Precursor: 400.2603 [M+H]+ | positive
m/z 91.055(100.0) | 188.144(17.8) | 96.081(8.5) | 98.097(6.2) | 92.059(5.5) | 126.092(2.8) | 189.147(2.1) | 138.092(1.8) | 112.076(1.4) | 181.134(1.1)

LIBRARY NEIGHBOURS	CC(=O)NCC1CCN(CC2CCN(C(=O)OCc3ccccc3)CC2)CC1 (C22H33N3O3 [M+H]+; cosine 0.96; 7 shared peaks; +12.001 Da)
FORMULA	C23H33N3O3
SMILES	c1(COC(=O)N2CCC(CN3CCCN(C(=O)C4CC4)CC3)CC2)ccccc1
INSTRUMENT	Bruker timsTOF Pro 2
COLLISION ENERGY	40 eV
CCS	193.2
